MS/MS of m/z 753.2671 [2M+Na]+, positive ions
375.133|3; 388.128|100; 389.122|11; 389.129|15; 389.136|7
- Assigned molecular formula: C20H19N3O4
- Instrument: Bruker timsTOF Pro 2
- CE: 40 eV
